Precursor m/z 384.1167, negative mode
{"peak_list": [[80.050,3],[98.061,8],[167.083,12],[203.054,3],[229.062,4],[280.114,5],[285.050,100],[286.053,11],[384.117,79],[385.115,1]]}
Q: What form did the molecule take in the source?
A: [M-H]-
Q: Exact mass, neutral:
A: 385.1249
Q: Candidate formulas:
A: C23H19N3OS (-2.4 ppm), C17H18F3N3O4 (-2.5 ppm), C10H23F3N3O7P (+3.6 ppm), C15H20FN5O4S (+5.1 ppm), C18H25ClNO4P (+7.8 ppm); 121 CHNOPSFCl formulas within 10 ppm
Q: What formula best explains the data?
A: C17H18F3N3O4
Q: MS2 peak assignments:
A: 285.050 C12H8F3N2O3-, 229.062 C12H9N2O3-, 167.083 C8H11N2O2-, 98.061 C5H8NO-
Q: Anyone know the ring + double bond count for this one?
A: 9
Q: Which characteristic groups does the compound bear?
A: lactam, urea, benzene ring, morpholine, pyrrolidine, trifluoromethyl
Q: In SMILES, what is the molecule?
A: O=C1C(NC(=O)N2CC3CC2CO3)CCN1c1cccc(OC(F)(F)F)c1
Q: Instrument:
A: Bruker timsTOF Pro 2
Q: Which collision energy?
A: 20 eV
Q: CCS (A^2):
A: 191.6
